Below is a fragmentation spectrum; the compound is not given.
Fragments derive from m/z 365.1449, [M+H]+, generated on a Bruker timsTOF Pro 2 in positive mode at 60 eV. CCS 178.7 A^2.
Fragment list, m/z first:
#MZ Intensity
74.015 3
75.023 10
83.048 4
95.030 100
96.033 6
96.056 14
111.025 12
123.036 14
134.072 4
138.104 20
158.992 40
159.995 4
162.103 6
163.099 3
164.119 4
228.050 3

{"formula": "C17H21FN4O2S", "smiles": "c1(F)ccccc1S(=O)(=O)N1CCCC1c1nnc2n1CCCCC2", "name": "1-(2-fluorobenzenesulfonyl)-2-{5H,6H,7H,8H,9H-[1,2,4]triazolo[4,3-a]azepin-3-yl}pyrrolidine"}
